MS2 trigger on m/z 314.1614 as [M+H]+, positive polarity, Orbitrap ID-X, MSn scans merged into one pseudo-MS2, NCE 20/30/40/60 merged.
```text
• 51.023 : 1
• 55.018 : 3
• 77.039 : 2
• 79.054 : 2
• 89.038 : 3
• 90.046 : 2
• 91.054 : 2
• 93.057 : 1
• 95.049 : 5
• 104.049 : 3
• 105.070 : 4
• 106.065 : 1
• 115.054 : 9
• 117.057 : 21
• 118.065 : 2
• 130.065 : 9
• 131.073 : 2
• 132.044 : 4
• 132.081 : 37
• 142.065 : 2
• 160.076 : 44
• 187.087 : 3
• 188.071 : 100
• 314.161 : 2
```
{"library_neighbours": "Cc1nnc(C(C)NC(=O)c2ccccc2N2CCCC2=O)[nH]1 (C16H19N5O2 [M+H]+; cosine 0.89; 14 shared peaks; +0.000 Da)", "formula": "C16H19N5O2", "groups": "amide, lactam, benzene ring", "smiles": "CC(NC(=O)c1ccccc1N1CCCC1=O)c1nncn1C"}
